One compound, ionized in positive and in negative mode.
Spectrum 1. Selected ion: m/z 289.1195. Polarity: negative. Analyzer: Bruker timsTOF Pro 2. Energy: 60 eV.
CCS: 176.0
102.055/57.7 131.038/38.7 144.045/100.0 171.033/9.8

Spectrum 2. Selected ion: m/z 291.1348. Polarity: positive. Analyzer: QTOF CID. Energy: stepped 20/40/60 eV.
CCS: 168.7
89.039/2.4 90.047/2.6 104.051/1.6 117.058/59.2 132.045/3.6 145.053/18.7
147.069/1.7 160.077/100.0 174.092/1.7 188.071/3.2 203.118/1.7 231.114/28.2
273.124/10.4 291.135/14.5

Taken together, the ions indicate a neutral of 290.1268 from 289.1195 as [M-H]-, 290.1275 from 291.1348 as [M+H]+.
Formula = C15H18N2O4
Fragments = from the [M+H]+ precursor, 273.124 C15H17N2O3+; 231.114 C13H15N2O2+; 160.077 C10H10NO+; 145.053 C9H7NO+; 117.058 C8H7N+
Smiles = COc1ccc2c(ccn2CC(=O)NC(C)CC(=O)O)c1
Name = 3-[2-(5-methoxy-1H-indol-1-yl)acetamido]butanoic acid
